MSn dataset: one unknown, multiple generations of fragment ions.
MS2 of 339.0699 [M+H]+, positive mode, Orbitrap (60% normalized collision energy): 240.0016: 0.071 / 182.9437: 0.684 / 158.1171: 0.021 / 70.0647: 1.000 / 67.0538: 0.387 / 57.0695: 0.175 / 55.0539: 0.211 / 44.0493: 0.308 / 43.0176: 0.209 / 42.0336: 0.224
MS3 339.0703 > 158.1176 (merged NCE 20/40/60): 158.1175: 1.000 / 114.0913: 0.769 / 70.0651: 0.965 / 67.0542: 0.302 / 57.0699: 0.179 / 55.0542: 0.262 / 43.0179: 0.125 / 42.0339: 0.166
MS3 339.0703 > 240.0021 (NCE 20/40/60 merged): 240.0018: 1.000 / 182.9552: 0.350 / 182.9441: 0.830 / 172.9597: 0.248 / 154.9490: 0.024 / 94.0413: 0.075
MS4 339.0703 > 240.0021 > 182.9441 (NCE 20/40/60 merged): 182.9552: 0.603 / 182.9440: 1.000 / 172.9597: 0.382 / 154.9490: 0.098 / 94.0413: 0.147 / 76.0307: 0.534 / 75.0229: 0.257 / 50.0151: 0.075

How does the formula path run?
C15H20BrN2O2+ -(C5H9NO)-> C10H11BrNO+ -(C3H7N)-> C7H4BrO+
Proposed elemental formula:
C15H19BrN2O2
Structure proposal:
O=C(NC1CN(C2CCOCC2)C1)c1cccc(Br)c1
